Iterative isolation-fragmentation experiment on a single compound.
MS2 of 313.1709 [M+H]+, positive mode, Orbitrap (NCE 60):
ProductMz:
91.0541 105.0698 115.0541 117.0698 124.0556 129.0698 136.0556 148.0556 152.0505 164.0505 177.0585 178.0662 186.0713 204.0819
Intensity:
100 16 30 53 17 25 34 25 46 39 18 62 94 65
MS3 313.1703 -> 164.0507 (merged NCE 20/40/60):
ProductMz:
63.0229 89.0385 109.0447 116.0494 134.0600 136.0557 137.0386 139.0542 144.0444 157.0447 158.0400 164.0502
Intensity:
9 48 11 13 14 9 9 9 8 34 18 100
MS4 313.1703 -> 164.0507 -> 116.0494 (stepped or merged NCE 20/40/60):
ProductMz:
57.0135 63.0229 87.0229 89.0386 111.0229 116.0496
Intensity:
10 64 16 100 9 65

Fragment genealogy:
C19H22FN2O+ -(C10H15N)-> C9H7FNO+ -(CHFO)-> C8H6N+
FORMULA: C19H21FN2O
SMILES: C1CC(Cc2ccccc2)CCN1c1cccc(F)c1C(N)=O
